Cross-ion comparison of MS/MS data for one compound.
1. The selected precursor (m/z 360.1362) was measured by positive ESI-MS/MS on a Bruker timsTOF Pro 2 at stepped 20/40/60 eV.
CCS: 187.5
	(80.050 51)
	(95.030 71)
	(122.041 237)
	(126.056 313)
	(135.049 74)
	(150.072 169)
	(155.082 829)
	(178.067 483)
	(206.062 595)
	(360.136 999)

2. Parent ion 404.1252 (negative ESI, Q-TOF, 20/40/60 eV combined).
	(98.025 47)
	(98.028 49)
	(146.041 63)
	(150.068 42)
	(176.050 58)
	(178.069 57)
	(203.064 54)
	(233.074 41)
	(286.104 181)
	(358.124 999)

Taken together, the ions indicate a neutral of 359.1289 from 360.1362 as [M+H]+; 359.1270 from 404.1252 as [M+HCOO]-.
Give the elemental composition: C18H18FN3O4
Annotate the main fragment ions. from the [M+HCOO]- precursor, 358.124 C18H17FN3O4-, 203.064 C11H8FN2O-, 178.069 C10H9FNO-, 146.041 C9H5FN-, 98.025 C4H4NO2-
Assigned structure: C1CN(c2ccc(F)cc2)C(=O)C1C(=O)N1CC(c2cc(CO)on2)C1
